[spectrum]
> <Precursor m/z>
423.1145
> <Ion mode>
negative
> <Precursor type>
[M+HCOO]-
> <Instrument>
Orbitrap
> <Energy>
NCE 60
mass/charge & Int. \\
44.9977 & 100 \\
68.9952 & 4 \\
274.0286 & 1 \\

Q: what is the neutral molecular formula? C17H16F6N2O. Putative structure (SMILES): OC(c1cc(C(F)(F)F)nc2c(C(F)(F)F)cccc12)C1CCCCN1. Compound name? mefloquine.
